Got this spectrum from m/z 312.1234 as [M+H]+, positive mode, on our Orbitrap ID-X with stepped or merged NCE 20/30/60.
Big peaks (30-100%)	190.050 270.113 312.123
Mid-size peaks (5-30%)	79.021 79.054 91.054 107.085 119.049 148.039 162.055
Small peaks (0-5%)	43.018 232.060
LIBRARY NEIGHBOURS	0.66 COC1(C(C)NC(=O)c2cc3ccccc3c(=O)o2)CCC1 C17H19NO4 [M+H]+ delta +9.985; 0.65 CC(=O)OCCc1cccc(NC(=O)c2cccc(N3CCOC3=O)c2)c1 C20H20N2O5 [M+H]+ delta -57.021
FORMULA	C18H17NO4
SMILES	CC(=O)Oc1ccc(N2C(=O)C3C4C=CC(CC4)C3C2=O)cc1
